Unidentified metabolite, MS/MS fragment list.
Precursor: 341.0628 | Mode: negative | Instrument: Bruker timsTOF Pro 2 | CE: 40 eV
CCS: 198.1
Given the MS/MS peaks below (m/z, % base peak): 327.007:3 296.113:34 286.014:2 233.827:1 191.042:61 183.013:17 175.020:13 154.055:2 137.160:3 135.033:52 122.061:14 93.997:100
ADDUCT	[M-H]-
PRECURSOR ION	C14H17N2O4S2-
FRAGMENTS	135.033 C7H5NO2-, 122.061 C7H8NO-, 93.997 CH4NO2S-
FORMULA	C14H18N2O4S2
RDBE	7
SMILES	CNS(=O)(=O)c1cc(C(=O)N(C)Cc2sccc2C)c(C)o1
